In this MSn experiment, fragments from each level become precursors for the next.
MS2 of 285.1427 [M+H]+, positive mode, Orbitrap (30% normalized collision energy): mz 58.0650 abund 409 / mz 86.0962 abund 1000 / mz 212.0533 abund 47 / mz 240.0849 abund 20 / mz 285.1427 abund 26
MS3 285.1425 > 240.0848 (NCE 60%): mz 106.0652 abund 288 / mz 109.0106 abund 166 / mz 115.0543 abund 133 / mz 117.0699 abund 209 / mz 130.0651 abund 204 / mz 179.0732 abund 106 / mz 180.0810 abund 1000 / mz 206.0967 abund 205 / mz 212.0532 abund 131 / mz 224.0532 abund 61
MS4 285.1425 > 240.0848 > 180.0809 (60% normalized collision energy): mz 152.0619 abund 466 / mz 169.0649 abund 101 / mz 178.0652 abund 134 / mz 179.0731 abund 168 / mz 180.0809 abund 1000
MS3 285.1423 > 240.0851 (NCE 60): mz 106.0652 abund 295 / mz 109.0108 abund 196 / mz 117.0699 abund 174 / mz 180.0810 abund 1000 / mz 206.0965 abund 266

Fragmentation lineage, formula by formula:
C17H21N2S+ -(C2H7N)-> C15H14NS+ -(C2H4S)-> C13H10N+
{"formula": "C17H20N2S", "smiles": "CN(C)CCCN1c2ccccc2Sc2ccccc21", "name": "promazine"}
